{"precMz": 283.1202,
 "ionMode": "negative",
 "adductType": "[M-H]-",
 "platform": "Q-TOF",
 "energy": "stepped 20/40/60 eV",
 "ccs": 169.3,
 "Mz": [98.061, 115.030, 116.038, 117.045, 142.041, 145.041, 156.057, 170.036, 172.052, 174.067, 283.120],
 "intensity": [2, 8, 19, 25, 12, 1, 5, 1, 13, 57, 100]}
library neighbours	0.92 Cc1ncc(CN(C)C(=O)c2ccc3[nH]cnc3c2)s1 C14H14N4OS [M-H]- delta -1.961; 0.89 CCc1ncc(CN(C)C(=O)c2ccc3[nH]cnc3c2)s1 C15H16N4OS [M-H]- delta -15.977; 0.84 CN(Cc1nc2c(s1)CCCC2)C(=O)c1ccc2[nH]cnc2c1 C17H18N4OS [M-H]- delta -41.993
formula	C15H16N4O2
smiles	Cc1noc(C)c1CN(C)C(=O)c1ccc2[nH]cnc2c1
